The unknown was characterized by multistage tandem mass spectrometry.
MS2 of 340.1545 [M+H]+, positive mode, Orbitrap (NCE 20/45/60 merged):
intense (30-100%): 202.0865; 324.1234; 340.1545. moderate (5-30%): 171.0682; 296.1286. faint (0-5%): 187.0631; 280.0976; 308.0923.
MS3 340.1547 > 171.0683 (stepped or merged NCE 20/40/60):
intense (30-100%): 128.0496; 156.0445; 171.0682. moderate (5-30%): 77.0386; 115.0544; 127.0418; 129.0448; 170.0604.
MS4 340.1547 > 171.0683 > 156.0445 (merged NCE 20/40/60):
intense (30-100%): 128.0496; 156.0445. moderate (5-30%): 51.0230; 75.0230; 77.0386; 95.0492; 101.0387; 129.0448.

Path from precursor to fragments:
C20H22NO4+ -(C9H13O3)-> C11H9NO+ -(CH3)-> C10H6NO+
Top-ranked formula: C20H21NO4. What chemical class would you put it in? Benzylisoquinolines. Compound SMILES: COc1ccc(Cc2nccc3cc(OC)c(OC)cc23)cc1OC. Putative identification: papaverine.
